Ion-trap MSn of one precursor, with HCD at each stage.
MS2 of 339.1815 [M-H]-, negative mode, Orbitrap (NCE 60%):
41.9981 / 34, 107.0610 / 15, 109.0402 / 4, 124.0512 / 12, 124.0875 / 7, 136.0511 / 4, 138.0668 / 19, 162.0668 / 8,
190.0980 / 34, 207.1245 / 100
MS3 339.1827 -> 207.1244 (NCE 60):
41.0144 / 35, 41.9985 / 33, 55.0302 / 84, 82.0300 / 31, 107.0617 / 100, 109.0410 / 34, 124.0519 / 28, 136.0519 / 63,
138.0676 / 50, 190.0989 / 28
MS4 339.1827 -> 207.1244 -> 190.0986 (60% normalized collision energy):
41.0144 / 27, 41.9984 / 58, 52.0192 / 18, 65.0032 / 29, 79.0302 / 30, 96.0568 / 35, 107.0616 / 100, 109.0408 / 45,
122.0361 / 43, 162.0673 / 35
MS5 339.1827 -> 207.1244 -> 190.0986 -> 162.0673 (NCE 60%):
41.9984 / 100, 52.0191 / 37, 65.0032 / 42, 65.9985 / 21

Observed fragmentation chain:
C19H23N4O2- -(C9H8O)-> C10H15N4O- -(H3N)-> C10H12N3O- -(C2H4)-> C8H8N3O-
Q: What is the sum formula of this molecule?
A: C19H24N4O2
Q: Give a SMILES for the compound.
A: Cc1ccc(CC(=O)NC2CCCN(c3nc(C)cc(=O)[nH]3)C2)cc1
